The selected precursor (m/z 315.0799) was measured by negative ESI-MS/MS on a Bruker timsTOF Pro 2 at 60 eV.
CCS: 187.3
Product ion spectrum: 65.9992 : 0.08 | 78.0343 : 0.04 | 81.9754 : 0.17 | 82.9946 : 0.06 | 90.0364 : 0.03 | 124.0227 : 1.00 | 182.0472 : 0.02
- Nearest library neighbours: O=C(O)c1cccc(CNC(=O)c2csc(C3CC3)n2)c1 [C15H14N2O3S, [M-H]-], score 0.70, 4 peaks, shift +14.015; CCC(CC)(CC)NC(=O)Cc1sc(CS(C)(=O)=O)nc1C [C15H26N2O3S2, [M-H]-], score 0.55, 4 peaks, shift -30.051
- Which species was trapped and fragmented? [M-H]-
- Monoisotopic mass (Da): 316.0882
- Composition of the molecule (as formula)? C16H16N2O3S
- In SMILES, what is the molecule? CN(Cc1ccc(C(=O)O)cc1)C(=O)c1csc(C2CC2)n1
